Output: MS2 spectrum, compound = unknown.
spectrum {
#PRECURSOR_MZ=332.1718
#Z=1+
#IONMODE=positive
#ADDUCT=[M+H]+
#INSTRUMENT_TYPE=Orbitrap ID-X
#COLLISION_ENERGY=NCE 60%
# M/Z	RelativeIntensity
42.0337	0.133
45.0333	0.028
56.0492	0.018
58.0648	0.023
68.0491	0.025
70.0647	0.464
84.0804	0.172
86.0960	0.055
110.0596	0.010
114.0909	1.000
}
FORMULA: C16H21N5O3
RDBE: 9
SMILES: O=C(Nc1cnn(CCN2CCOCC2)c1)c1cc(C2CC2)on1
